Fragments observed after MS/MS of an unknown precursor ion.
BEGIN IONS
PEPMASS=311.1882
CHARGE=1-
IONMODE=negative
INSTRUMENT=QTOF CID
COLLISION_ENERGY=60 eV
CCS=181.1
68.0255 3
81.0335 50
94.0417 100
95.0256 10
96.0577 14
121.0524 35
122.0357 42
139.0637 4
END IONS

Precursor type [M-H]-; M(neutral) = 311.1882 + 1.0073 = 312.1955 Da.
Within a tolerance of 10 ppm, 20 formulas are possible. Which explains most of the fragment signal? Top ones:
C18H24N4O +1.5 ppm, 100%
C15H25FN4O2 -2.2 ppm, 100%
C16H29N2O2P -3.8 ppm, 100%
C11H21FN10 +6.4 ppm, 98%
C15H28N4OS -9.3 ppm, 100%
Rather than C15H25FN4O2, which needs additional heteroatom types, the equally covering C18H24N4O is selected (+1.5 ppm, RDBE 9).
Annotated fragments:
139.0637 C5H7N4O-, loss of C13H16
122.0357 C5H4N3O-, loss of C13H19N
121.0524 C5H5N4-, loss of C13H18O
96.0577 C4H6N3-, loss of C14H17NO
94.0417 C4H4N3-, loss of C14H19NO
81.0335 C5H5O-, loss of C13H18N4
68.0255 C2H2N3-, loss of C16H21NO
For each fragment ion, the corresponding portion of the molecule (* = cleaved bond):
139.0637 *NC(=O)CCc1nnc[nH]1
122.0357 *C(=O)CCc1nnc[nH]1
96.0577 *CCc1nnc[nH]1
94.0417 *CCc1nnc[nH]1
All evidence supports C18H24N4O with the connectivity CC(C)c1ccc2c(c1)C(NC(=O)CCc1nnc[nH]1)CCC2.
